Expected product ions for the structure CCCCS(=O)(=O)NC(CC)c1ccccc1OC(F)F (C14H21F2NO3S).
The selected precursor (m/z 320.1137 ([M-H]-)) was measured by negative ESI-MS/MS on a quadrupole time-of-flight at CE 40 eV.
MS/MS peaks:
(136.043, 100) [C4H10NO2S-] / (93.035, 49) [C6H5O-] / (79.982, 24) [H2NO2S-] / (78.974, 6) [HNO2S-] / (176.075, 4) [C7H14NO2S-] / (121.032, 3) [C4H9O2S-]
Ion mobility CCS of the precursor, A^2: 168.2
